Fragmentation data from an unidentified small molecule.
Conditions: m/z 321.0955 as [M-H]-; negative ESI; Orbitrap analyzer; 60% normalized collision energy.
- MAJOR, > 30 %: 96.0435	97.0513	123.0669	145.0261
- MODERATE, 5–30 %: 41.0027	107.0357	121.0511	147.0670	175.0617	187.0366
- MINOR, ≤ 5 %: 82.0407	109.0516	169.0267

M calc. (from [M-H]-): 321.0955 + 1.0073 = 322.1028 Da
34 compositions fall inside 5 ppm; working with C15H13F3N4O (-4.3 ppm; RDBE 10).
Explained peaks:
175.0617 C8H7N4O-, loss of C7H5F3
147.0670 C7H7N4-, loss of C8H5F3O
145.0261 C7H4F3-, loss of C8H8N4O
97.0513 C3H5N4-, loss of C12H7F3O
96.0435 C3H4N4-, loss of C12H8F3O
Substructures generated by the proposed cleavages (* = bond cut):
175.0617 *c1ccc(CNc2n[nH]c(C)n2)o1
145.0261 *c1cccc(C(F)(F)F)c1
97.0513 *Nc1n[nH]c(C)n1
96.0435 *Nc1n[nH]c(C)n1
Structure: Cc1nc(NCc2ccc(-c3cccc(C(F)(F)F)c3)o2)n[nH]1 (C15H13F3N4O).
